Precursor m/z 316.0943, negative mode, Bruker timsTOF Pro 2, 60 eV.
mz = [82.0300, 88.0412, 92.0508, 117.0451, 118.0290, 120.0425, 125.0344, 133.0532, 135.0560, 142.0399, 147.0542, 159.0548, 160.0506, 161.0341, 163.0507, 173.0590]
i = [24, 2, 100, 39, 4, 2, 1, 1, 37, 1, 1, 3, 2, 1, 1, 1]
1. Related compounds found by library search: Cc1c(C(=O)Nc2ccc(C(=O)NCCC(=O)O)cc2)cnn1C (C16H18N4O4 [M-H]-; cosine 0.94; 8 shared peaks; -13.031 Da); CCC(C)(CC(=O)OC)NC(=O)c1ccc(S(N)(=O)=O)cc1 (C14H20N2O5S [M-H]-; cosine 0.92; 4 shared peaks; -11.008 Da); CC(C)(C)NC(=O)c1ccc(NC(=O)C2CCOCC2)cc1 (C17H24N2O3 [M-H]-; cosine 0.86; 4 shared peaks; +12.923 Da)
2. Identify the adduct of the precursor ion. [M-H]-
3. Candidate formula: C15H15N3O5
4. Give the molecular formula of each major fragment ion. 135.0560 C7H7N2O-; 118.0290 C7H4NO-; 117.0451 C7H5N2-; 92.0508 C6H6N-; 82.0300 C4H4NO-
5. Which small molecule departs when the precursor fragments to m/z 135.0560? C8H7NO4
6. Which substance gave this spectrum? 3-{[4-(5-methyl-1,3-oxazole-4-amido)phenyl]formamido}propanoic acid
7. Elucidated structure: O=C(Nc1ccc(C(=O)NCCC(=O)O)cc1)c1ncoc1C
